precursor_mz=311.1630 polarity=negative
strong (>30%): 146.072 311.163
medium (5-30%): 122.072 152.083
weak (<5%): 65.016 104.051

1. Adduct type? [M-H]-
2. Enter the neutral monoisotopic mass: 312.1699
3. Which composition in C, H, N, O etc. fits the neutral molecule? C16H20N6O
4. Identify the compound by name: 4,6-dimethyl-2-({[(2S,3S)-2-(5-methyl-4H-1,2,4-triazol-3-yl)oxolan-3-yl]methyl}amino)pyridine-3-carbonitrile
5. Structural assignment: Cc1cc(C)c(C#N)c(NCC2CCOC2c2nnc(C)[nH]2)n1
6. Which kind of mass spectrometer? Bruker timsTOF Pro 2
7. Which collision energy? 20/40/60 eV combined
8. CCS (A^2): 179.7
